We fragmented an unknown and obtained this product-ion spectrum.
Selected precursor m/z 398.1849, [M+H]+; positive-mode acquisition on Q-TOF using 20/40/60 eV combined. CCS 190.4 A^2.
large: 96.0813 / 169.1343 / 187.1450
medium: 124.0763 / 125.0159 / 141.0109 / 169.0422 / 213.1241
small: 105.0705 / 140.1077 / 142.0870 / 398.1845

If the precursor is [M+H]+, then M = 398.1849 - 1.0073 = 397.1776 Da.
Mass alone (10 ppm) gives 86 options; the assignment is C19H28ClN3O4, error +2.0 ppm, RDBE 7.
How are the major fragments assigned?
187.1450 C9H19N2O2+, loss of C10H10ClNO2
169.1343 C9H17N2O+, loss of C10H12ClNO3
169.0422 C9H10ClO+, loss of C10H19N3O3
141.0109 C7H6ClO+, loss of C12H23N3O3
96.0813 C6H10N+, loss of C13H19ClN2O4
Identified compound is N-[(4-chloro-2-ethoxyphenyl)methyl]-3-[(dimethylcarbamoyl)methyl]-3-hydroxypiperidine-1-carboxamide; C19H28ClN3O4; CCOc1cc(Cl)ccc1CNC(=O)N1CCCC(O)(CC(=O)N(C)C)C1
